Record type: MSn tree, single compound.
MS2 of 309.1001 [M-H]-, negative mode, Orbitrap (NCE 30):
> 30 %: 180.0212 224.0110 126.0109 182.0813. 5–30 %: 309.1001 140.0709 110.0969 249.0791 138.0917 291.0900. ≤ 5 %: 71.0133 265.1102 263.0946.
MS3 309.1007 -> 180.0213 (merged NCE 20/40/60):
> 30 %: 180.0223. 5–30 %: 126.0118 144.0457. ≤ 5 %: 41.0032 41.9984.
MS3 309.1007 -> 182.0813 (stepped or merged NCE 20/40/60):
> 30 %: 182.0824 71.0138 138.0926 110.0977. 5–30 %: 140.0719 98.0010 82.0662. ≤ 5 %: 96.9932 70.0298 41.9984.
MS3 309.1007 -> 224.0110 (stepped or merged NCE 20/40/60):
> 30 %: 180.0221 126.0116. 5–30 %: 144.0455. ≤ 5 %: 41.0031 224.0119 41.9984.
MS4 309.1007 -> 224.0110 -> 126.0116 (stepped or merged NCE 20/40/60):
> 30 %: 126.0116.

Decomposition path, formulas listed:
C15H18ClN2O3- -(C6H11NO2)-> C9H7ClNO-
C15H18ClN2O3- -(C6H6ClN)-> C9H12NO3-
C15H18ClN2O3- -(C5H11N)-> C10H7ClNO3- -(C4H2O3)-> C6H5ClN-
MolecularFormula: C15H19ClN2O3
SMILES: C(=O)(CC(NC1CCCC1)C(=O)O)Nc1cccc(Cl)c1
